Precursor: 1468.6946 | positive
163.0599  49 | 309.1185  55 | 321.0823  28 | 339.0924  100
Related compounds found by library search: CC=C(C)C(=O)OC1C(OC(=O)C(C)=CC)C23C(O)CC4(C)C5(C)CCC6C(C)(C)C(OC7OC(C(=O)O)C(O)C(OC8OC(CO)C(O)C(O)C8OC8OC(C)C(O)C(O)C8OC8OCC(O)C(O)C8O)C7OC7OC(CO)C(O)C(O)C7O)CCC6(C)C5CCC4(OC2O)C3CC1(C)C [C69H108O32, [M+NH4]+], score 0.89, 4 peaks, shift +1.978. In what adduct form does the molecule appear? [M+NH4]+. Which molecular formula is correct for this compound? C68H106O33. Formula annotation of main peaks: 309.1185 C12H21O9+, 163.0599 C6H11O5+. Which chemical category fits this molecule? Prenol lipids / Terpene glycosides. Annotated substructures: carboxylic acid; ester; alcohol; glycoside. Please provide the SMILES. CC=C(C)C(=O)OC1C(OC(C)=O)C23C(O)OC4(CCC5C6(C)CCC(OC7OC(C(=O)O)C(O)C(OC8OC(CO)C(O)C(O)C8OC8OC(C)C(O)C(O)C8OC8OCC(O)C(O)C8O)C7OC7OC(CO)C(O)C(O)C7O)C(C)(C)C6CCC5(C)C4(C)CC2OC(C)=O)C3CC1(C)C. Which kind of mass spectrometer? Orbitrap ID-X. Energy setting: 15% (normalized).
